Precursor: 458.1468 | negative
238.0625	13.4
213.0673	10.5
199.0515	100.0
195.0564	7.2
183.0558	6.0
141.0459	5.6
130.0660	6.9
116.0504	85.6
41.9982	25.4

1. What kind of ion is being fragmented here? [M-H]-
2. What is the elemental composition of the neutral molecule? C24H21N5O5
3. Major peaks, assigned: 238.0625 C13H8N3O2-, 213.0673 C12H9N2O2-, 199.0515 C11H7N2O2-, 195.0564 C12H7N2O-, 183.0558 C11H7N2O-, 130.0660 C9H8N-, 116.0504 C8H6N-, 41.9982 CNO-
4. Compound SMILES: CC1(c2cccc(CNC(=O)CN3C(=O)Cn4c(cc5ccccc54)C3=O)c2)NC(=O)NC1=O
5. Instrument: Orbitrap ID-X
6. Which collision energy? NCE 60
